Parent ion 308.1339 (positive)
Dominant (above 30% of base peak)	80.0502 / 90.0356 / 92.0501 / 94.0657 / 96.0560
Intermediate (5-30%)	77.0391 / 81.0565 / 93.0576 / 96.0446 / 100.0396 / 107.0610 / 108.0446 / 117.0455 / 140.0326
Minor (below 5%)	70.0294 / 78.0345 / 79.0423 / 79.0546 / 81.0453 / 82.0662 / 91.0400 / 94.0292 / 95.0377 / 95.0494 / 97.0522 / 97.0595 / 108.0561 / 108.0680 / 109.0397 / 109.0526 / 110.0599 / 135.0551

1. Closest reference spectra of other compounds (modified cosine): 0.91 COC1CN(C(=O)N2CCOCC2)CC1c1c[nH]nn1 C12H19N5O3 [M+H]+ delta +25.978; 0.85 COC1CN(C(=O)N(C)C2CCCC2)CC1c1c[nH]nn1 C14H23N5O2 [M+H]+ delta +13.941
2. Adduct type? [M+H]+
3. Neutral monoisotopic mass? 307.1256
4. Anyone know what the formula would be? C11H16F3N5O2
5. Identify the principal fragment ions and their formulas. 140.0326 C4H5F3NO+, 117.0455 C4H6FN2O+, 109.0397 C5H5N2O+, 108.0446 C6H6NO+, 100.0396 C4H6NO2+, 96.0560 C4H6N3+, 96.0446 C5H6NO+, 70.0294 C3H4NO+
6. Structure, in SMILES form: COC1CN(C(=O)N(C)CC(F)(F)F)CC1c1c[nH]nn1
7. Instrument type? Bruker timsTOF Pro 2
8. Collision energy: 60 eV
9. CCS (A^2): 160.2
